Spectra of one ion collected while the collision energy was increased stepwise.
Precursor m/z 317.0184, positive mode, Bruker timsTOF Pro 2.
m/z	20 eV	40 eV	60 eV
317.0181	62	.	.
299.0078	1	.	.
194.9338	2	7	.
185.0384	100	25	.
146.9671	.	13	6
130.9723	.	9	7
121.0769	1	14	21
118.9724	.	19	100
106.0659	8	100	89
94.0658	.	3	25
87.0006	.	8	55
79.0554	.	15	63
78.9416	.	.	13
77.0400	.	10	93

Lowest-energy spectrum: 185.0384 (C7H9N2O2S+) on top. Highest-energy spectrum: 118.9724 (C4H4ClS+) on top.
Q: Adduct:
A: [M+H]+
Q: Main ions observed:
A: 185.0384 C7H9N2O2S+, 118.9724 C4H4ClS+, 106.0659 C7H8N+, 94.0658 C6H8N+, 77.0400 C6H5+
Q: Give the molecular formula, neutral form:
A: C12H13ClN2O2S2
Q: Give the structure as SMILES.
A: S(=O)(=O)(NCc1cccc(C)n1)c1cc(C)c(Cl)s1
Q: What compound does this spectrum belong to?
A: 5-chloro-4-methyl-N-[(6-methylpyridin-2-yl)methyl]thiophene-2-sulfonamide
